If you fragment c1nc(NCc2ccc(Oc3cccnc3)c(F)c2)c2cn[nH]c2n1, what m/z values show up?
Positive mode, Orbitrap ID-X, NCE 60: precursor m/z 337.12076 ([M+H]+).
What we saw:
- 51.02293 | 143
- 78.03376 | 999 <C5H4N+>
- 96.04437 | 338 <C5H6NO+>
- 125.03975 | 81 <C7H6FO+>
- 145.06486 | 25
- 147.06058 | 62
- 154.06524 | 99 <C11H8N+>
- 174.07158 | 212 <C11H9FN+>
- 182.06033 | 38 <C12H8NO+>
- 202.06647 | 327 <C12H9FNO+>
